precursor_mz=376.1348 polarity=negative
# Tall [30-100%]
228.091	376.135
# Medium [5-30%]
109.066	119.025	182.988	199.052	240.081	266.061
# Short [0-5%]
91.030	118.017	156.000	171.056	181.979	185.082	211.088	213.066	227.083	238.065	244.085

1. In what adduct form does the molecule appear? [M-H]-
2. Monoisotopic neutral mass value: 377.1409
3. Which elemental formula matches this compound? C18H23N3O4S
4. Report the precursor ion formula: C18H22N3O4S-
5. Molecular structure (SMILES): CCc1oc(C(=O)Nc2ccc(S(=O)(=O)N3CCCCC3)cn2)cc1C
6. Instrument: Bruker timsTOF Pro 2
7. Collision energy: 40 eV
8. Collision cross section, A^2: 202.6
